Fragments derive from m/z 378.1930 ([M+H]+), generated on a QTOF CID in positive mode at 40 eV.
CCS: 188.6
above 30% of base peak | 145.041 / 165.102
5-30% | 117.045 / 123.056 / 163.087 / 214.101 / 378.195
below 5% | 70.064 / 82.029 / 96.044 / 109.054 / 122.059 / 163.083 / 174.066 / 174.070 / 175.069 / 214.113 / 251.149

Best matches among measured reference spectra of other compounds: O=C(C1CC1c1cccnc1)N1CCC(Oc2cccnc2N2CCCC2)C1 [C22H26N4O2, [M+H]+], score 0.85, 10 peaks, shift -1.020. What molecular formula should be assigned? C21H23N5O2. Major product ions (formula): 174.066 C9H8N3O+, 165.102 C9H13N2O+, 163.087 C9H11N2O+, 145.041 C8H5N2O+, 123.056 C6H7N2O+, 122.059 C7H8NO+, 117.045 C7H5N2+. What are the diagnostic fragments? 70.064 = pyrrolinium (proline/pyrrolidine immonium). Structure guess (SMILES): O=C(c1ccn2cncc2c1)N1CCC(Oc2cccnc2N2CCCC2)C1.
